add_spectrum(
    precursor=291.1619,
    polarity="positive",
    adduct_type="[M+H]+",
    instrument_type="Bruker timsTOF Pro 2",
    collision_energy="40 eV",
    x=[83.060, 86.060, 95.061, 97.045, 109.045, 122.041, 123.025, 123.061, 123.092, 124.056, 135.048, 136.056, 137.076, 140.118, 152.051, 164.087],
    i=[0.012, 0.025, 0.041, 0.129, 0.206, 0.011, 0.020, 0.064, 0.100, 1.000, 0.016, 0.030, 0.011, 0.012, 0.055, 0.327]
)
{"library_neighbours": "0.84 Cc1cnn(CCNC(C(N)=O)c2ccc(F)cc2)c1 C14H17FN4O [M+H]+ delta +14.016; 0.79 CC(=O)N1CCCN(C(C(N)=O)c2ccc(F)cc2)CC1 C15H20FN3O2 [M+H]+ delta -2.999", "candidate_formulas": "C15H19FN4O (+1.2 ppm), C17H23ClN2 (-1.2 ppm), C12H20F2N4O2 (-2.8 ppm), C17H22O4 (+9.7 ppm); 17 CHNOPSFCl formulas within 10 ppm", "formula": "C15H19FN4O", "fragments": "164.087 C10H11FN+, 124.056 C7H7FN+, 123.092 C7H11N2+, 109.045 C7H6F+, 97.045 C6H6F+", "groups": "amide; secondary amine; benzene ring; pyrazole; aryl fluoride", "smiles": "Cc1cnn(CC(C)NC(C(N)=O)c2ccc(F)cc2)c1", "name": "2-(4-fluorophenyl)-2-{[1-(4-methyl-1H-pyrazol-1-yl)propan-2-yl]amino}acetamide"}
